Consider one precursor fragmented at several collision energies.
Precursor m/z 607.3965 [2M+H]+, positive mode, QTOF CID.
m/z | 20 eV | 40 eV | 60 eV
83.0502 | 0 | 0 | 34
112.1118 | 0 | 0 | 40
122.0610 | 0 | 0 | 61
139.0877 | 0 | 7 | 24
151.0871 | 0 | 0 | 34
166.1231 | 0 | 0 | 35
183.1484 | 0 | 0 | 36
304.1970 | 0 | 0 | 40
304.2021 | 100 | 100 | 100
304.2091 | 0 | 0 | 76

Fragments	304.2021 C17H26N3O2+; 183.1484 C10H19N2O+; 166.1231 C10H16NO+; 151.0871 C8H11N2O+; 139.0877 C7H11N2O+; 122.0610 C7H8NO+; 112.1118 C7H14N+
Formula	C17H25N3O2
Smiles	C1CCC2(CC1)CNCC2C(=O)NCc1cc(C)c[nH]c1=O
